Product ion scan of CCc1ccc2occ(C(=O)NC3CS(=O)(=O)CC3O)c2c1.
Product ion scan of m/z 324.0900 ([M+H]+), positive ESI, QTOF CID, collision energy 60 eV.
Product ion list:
173.060 100 C11H9O2+
158.036 16 C10H6O2+
130.042 76 C9H6O+
127.055 2 C10H7+
117.071 20 C9H9+
115.055 69 C9H7+
102.047 26 C8H6+
91.055 43 C7H7+
CCS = 172.7
